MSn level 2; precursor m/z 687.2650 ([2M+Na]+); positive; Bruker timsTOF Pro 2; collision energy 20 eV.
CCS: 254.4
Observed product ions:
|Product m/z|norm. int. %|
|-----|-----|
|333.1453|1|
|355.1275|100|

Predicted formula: C17H20N2O5.
